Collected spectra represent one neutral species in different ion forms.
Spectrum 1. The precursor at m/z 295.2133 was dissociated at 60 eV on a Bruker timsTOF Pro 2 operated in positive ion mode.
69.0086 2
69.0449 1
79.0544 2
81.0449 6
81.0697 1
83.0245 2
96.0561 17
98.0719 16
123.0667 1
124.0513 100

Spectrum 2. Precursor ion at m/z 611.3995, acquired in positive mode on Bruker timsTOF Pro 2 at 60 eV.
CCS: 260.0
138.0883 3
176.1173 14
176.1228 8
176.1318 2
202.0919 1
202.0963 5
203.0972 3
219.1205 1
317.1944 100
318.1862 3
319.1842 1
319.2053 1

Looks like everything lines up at 294.2060 from 295.2133 as [M+H]+; 294.2051 from 611.3995 as [2M+Na]+ neutral.
{"formula": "C15H26N4O2", "fragments": "from the [2M+Na]+ precursor, 317.1944 C15H26N4NaO2+, 202.0963 C9H13N3NaO+, 138.0883 C6H13NNaO+", "smiles": "C(=O)(Nc1cc(C)n(C(C)CC)n1)NC1(C)CCOCC1"}
